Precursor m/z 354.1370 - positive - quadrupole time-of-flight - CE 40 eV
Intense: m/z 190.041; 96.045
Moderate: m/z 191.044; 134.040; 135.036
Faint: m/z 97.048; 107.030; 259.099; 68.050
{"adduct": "[M+H]+", "fragments": "190.041 C9H5FN3O+; 96.045 C5H6NO+", "formula": "C18H16FN5O2", "smiles": "O=C(c1cnn(-c2ccc(F)cc2)n1)N1CCC(Oc2cccnc2)C1", "name": "3-({1-[2-(4-fluorophenyl)-2H-1,2,3-triazole-4-carbonyl]pyrrolidin-3-yl}oxy)pyridine"}
